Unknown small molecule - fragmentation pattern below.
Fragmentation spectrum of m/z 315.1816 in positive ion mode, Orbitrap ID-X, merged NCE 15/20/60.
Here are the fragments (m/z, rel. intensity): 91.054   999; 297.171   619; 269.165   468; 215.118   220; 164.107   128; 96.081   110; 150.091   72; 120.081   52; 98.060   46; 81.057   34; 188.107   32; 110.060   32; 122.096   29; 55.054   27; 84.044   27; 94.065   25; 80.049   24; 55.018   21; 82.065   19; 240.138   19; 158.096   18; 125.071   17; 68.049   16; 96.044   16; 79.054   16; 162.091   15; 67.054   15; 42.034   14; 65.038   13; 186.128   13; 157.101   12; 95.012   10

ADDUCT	[M+H]+
FORMULA	C17H22N4O2
GROUPS	lactam, alcohol, benzene ring
SMILES	CC(C)(O)c1cn(CC2CC(=O)N(Cc3ccccc3)C2)nn1
